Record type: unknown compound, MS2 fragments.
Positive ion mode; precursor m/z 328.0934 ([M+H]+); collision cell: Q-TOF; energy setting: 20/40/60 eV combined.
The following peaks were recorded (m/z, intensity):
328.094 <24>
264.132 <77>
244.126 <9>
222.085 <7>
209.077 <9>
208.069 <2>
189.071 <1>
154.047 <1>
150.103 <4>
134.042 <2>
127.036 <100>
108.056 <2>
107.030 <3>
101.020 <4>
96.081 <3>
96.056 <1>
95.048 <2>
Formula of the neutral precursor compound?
C14H15F2N3O2S
Structure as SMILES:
O=S(=O)(Cc1ccc(F)cc1F)c1nnc2n1CCCCC2
